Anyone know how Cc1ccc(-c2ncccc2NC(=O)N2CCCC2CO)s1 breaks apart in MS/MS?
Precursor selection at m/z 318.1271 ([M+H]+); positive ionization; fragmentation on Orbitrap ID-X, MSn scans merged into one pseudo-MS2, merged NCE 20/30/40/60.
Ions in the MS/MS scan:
INTENSE [over 30%]:
217.0431, 199.0324, 184.0631
MODERATE [5 to 30%]:
198.0246, 197.0168, 185.0709, 172.0216, 156.0681, 155.0603, 128.0494, 102.0911, 58.9949
